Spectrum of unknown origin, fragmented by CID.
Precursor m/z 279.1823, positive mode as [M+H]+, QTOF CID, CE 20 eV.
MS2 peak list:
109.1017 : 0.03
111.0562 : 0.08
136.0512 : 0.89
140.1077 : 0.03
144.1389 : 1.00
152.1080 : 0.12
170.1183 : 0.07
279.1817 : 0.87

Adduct [M+H]+ -> M = 279.1823 - 1.0073 = 278.1750 Da
The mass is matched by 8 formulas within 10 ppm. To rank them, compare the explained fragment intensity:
C14H22N4O2 +2.7 ppm, 100%
C12H27N2O3P -3.3 ppm, 91%
C9H23ClN8 +5.8 ppm, 88%
C13H27ClN2O2 -3.9 ppm, 85%
C11H23FN4O3 -1.4 ppm, 51%
Preferred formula C14H22N4O2 -- +2.7 ppm, RDBE 6, strongest fragment support.
Taking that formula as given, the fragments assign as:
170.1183 C9H16NO2+, loss of C5H7N3
152.1080 C9H14NO+, loss of C5H9N3O
144.1389 C8H18NO+, loss of C6H5N3O
136.0512 C6H6N3O+, loss of C8H17NO
111.0562 C5H7N2O+, loss of C9H16N2O
109.1017 C8H13+, loss of C6H10N4O2
Spectrum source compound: Cc1nccc(NC(=O)N2CCCC(CCO)CC2)n1, C14H22N4O2.
